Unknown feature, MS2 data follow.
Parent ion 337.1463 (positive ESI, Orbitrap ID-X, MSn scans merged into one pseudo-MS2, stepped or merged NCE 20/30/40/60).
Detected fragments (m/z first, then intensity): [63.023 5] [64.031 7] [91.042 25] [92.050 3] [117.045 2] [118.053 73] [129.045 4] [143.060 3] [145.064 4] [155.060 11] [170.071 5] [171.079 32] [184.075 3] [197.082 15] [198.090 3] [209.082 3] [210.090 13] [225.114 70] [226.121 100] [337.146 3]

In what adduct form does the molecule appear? [M+H-H2O]+
From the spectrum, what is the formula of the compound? C19H19FN4O2
Give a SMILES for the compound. c1(-c2n[nH]c(CC)n2)ccccc1NC(=O)C(C)Oc1ccccc1F
Substance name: N-[2-(3-ethyl-1H-1,2,4-triazol-5-yl)phenyl]-2-(2-fluorophenoxy)propanamide
